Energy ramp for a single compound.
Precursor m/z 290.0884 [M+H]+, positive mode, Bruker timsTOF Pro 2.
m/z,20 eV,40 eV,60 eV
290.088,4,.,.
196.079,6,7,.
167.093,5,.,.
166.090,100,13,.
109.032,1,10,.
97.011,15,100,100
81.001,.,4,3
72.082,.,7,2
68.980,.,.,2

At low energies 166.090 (C6H16NO2S+) dominates the spectrum; 97.011 (C5H5S+) does so at high energies.
FRAGMENTS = 166.090 C6H16NO2S+; 97.011 C5H5S+
FORMULA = C12H19NO3S2
SMILES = CCS(=O)(=O)CC(C)N(C)C(=O)Cc1cccs1
